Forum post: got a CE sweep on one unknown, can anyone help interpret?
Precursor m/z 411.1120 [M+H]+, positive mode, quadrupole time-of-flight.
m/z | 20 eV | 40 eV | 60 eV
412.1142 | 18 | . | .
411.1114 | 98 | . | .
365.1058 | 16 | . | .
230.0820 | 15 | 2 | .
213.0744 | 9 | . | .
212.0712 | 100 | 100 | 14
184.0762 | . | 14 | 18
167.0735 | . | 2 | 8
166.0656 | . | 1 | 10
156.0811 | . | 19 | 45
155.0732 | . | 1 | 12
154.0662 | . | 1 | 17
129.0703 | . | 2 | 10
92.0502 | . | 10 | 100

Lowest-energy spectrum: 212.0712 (C13H10NO2+) on top. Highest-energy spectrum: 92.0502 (C6H6N+) on top.
Give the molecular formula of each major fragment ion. 365.1058 C21H18ClN2O2+; 212.0712 C13H10NO2+; 184.0762 C12H10NO+; 156.0811 C11H10N+; 155.0732 C11H9N+; 154.0662 C11H8N+; 92.0502 C6H6N+. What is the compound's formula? C22H19ClN2O4. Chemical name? 3-(2-chlorophenyl)-2-({3-[(pyridin-3-yl)methoxy]phenyl}formamido)propanoic acid. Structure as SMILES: O=C(NC(Cc1ccccc1Cl)C(=O)O)c1cccc(OCc2cccnc2)c1.
